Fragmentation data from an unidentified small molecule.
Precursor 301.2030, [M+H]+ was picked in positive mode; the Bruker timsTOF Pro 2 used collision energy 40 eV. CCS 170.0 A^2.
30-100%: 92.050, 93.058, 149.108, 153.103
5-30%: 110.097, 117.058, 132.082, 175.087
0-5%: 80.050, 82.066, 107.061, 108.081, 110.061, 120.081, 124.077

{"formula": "C17H24N4O", "name": "3-{6-azaspiro[2.5]octan-1-yl}-1-cyclopropyl-1-[(pyridin-2-yl)methyl]urea", "smiles": "O=C(NC1CC12CCNCC2)N(Cc1ccccn1)C1CC1"}
